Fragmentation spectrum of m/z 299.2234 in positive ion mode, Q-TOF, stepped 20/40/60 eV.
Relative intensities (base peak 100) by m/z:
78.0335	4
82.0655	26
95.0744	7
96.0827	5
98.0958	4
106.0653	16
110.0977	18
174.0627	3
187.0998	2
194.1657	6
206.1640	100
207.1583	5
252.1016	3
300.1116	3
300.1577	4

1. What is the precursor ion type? [M+H]+
2. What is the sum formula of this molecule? C18H26N4
3. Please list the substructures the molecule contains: tertiary amine, pyridine, piperidine, pyrazole
4. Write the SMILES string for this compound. c1cnccc1CCN1CCCCC1Cn1nc(C)cc1C
